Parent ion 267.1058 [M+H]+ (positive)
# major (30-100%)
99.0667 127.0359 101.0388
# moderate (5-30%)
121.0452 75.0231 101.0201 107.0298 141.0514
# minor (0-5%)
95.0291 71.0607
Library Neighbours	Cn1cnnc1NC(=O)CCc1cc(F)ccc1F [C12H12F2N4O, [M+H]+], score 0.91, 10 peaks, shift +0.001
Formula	C12H12F2N4O
Smiles	c1(CCC(=O)Nc2nncn2C)ccc(F)cc1F
Name	3-(2,4-difluorophenyl)-N-(4-methyl-4H-1,2,4-triazol-3-yl)propanamide
Instrument	Bruker timsTOF Pro 2
Collision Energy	60 eV
Ccs	153.1
